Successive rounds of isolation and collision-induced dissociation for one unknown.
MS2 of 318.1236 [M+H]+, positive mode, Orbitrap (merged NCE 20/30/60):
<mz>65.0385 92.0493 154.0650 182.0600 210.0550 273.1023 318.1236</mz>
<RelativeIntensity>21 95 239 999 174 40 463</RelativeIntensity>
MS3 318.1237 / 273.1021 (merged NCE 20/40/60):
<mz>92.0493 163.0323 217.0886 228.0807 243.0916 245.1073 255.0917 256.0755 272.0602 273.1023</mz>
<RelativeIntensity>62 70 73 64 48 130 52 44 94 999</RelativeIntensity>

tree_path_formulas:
C19H16N3O2+, minus CH3NO gives C18H13N2O+
formula	C19H15N3O2
smiles	O=C(CN1C(=O)c2cccc3cccc1c23)NCc1cccnc1
